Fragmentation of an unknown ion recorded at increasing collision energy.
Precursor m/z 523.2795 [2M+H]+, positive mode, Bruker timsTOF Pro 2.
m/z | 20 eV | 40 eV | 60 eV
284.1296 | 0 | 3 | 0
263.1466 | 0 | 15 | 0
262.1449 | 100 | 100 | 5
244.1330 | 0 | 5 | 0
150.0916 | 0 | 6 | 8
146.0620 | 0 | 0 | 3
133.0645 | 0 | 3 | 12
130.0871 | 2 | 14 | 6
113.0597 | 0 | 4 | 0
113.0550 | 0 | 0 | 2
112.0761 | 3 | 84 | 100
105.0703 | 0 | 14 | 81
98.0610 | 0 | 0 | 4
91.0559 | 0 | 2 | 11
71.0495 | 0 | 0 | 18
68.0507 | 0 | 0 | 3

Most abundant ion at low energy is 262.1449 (C15H20NO3+); at high energy it is 112.0761 (C6H10NO+).
{"formula": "C15H19NO3", "name": "2-[3-(3-phenylpropanamido)cyclobutyl]acetic acid", "smiles": "C1(NC(=O)CCc2ccccc2)CC(CC(=O)O)C1"}
